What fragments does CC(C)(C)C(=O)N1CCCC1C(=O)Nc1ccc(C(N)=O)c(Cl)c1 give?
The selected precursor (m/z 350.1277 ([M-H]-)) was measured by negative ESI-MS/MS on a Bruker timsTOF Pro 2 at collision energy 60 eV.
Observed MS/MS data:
- intense, above 30% of base peak: 133.0400 [C7H5N2O-] 169.0169 [C7H6ClN2O-]
- moderate, 5-30%: 90.0350 [C6H4N-] 100.0769 [C5H10NO-] 126.0109 [C6H5ClN-] 223.0279 [C10H8ClN2O2-]
- faint, below 5%: 92.0147 [C5H2NO-] 99.0824 [C6H11O-] 126.0932 [C7H12NO-] 131.0370 143.0363 [C6H8ClN2-] 144.0441 [C9H6NO-] 187.0481 197.0117 [C8H6ClN2O2-] 237.0444 [C11H10ClN2O2-] 239.0599 [C11H12ClN2O2-]
Ion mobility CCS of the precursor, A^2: 187.6
